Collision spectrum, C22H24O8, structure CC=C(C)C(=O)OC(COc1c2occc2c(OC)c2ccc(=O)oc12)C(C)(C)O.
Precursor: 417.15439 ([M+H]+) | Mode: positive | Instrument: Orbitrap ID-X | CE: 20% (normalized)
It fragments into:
55.05431 3
83.04917 21
167.10713 16
231.02936 100
233.04520 12
299.09241 22
317.10278 5
399.14484 3
